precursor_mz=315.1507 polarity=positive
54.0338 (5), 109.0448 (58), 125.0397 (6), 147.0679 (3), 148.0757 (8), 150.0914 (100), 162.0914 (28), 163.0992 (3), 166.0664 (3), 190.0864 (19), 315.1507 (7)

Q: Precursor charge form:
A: [M+H]+
Q: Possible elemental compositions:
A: C10H21ClF2N6O (+0.3 ppm), C18H19FN2O2 (+1.2 ppm), C16H24FO3P (-4.1 ppm); 21 CHNOPSFCl formulas within 5 ppm
Q: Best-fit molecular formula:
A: C18H19FN2O2
Q: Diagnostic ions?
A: 109.0448 = fluorobenzyl
Q: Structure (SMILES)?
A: c1(OCC(=O)NCc2ccccc2F)ccnc2c1CCCC2
Q: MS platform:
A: Orbitrap ID-X
Q: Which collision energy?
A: NCE 60%
